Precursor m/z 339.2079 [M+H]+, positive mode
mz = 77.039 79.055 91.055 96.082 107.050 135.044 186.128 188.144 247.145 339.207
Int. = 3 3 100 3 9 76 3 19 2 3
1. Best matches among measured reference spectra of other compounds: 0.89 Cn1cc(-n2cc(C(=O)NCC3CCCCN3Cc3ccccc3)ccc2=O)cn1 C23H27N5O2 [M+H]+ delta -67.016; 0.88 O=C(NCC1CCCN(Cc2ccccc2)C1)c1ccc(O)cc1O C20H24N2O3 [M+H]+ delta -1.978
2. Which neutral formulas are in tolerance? C16H29F3N2S (+0.8 ppm), C19H31O3P (-1.4 ppm), C14H26N8S (+1.5 ppm), C21H26N2O2 (+3.5 ppm), C11H24F2N8O2 (+4.7 ppm); 28 CHNOPSFCl formulas within 10 ppm
3. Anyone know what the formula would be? C21H26N2O2
4. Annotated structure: Cc1ccc(C(=O)NCC2CCN(Cc3ccccc3)CC2)cc1O
5. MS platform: Bruker timsTOF Pro 2
6. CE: 40 eV
